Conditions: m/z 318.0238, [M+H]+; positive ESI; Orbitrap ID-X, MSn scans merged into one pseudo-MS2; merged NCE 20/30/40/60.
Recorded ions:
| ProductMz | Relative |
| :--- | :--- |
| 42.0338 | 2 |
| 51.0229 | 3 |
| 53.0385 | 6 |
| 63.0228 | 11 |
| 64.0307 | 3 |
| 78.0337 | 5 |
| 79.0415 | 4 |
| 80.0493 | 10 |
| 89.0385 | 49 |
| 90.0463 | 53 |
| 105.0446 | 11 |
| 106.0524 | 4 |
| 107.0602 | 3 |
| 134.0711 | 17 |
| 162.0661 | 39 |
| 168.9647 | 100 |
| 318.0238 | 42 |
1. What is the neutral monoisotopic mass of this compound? 317.0164
2. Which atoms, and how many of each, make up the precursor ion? C14H13BrN3O+
3. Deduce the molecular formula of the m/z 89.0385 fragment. C7H5+
4. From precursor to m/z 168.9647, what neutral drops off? C7H7N3O
5. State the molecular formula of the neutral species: C14H12BrN3O
6. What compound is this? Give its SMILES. Brc1ccc(CNc2cc(-c3ccco3)[nH]n2)cc1
